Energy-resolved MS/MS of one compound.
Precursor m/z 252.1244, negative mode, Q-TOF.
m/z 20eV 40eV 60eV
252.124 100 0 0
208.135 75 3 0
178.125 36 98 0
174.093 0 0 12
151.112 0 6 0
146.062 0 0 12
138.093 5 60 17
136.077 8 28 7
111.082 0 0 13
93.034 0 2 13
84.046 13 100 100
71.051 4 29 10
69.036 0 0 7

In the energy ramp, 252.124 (C13H18NO4-) starts as the base peak and 84.046 (C4H6NO-) ends as it.
adduct	[M-H]-
fragments	208.135 C12H18NO2-; 178.125 C11H16NO-; 174.093 C11H12NO-; 146.062 C9H8NO-; 138.093 C8H12NO-; 136.077 C8H10NO-; 111.082 C7H11O-; 93.034 C6H5O-
formula	C13H19NO4
smiles	CC1(C)C(NC(=O)C2(C(=O)O)CC2)C2CCOC21
